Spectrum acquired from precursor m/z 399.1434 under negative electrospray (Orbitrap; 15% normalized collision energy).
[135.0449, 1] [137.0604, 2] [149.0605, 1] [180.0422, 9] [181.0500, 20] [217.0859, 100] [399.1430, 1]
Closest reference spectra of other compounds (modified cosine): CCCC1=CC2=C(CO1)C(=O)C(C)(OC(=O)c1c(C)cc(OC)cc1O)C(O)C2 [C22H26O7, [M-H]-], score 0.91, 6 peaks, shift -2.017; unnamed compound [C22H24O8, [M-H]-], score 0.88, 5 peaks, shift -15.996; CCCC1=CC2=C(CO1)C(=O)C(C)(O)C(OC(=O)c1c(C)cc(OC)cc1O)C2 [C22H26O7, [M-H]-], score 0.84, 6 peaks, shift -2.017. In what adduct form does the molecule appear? [M-H]-. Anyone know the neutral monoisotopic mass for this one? 400.1522. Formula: C22H24O7. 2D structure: C1(C)(OC(=O)c2c(C)cc(O)cc2OC)C(=O)C2=C(C=C(C=CC)OC2)CC1O. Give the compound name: Kasanosin C.
